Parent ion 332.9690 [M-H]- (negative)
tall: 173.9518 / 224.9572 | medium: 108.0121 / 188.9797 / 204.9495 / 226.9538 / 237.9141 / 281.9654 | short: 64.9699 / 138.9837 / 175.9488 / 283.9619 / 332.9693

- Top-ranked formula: C9H10Cl2F2N2O3S
- Name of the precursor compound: {[3,5-dichloro-4-(difluoromethoxy)phenyl]sulfamoyl}dimethylamine
- Give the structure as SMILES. CN(C)S(=O)(=O)Nc1cc(Cl)c(OC(F)F)c(Cl)c1
- Which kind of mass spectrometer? Bruker timsTOF Pro 2
- CE: 40 eV
- CCS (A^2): 162.3
